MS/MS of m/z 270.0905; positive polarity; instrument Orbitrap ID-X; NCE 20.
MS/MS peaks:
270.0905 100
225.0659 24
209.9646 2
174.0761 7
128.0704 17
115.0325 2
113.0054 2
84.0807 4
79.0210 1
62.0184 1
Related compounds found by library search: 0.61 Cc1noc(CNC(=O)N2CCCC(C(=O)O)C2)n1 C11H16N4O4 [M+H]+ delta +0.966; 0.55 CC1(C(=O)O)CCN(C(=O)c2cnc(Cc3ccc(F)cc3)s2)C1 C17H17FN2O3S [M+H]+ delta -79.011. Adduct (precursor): [M+H]+. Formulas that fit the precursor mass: C11H15N3O3S (-0.7 ppm), C19H11NO (-3.1 ppm), C8H16FN3O4S (-4.9 ppm); 13 CHNOPSFCl formulas within 5 ppm. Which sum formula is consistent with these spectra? C11H15N3O3S. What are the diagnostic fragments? 84.0807 = tetrahydropyridinium (piperidine type). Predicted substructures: carboxylic acid, amide, piperidine. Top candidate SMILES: CCc1nnsc1C(=O)N1CCCC(C(=O)O)C1.
